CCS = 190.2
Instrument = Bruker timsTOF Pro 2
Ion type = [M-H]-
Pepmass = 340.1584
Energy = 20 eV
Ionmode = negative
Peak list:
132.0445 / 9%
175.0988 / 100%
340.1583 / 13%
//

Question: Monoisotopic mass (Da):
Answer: 341.1652
Question: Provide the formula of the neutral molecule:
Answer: C18H20FN5O
Question: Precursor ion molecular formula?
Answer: C18H19FN5O-
Question: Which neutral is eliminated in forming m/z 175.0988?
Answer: C9H8FNO
Question: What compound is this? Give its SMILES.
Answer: CC(C)n1ncc2cc(NC(=O)NCCc3ccccc3F)cnc21
